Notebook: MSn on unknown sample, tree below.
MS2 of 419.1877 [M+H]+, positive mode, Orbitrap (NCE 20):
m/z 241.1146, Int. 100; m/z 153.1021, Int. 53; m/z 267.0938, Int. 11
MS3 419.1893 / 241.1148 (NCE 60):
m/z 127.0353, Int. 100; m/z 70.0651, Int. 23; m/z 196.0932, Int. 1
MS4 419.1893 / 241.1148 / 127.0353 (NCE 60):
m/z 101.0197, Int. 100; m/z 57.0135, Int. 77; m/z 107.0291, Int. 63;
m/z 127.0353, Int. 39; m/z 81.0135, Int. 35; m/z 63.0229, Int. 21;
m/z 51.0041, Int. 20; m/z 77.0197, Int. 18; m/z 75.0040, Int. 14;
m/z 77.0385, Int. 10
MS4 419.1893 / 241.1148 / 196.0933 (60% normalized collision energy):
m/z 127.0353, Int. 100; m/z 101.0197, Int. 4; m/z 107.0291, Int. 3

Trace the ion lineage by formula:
C21H25F2N4O3+, minus C9H10N2O2 gives C12H15F2N2O+, minus C5H10N2O gives C7H5F2+
C21H25F2N4O3+, minus C9H10N2O2 gives C12H15F2N2O+, minus CH3NO gives C11H12F2N+
Question: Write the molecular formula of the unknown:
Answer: C21H24F2N4O3
Question: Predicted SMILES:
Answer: O=C(NCc1noc2c1CCCC2)NC1CCCN(Cc2ccc(F)cc2F)C1=O
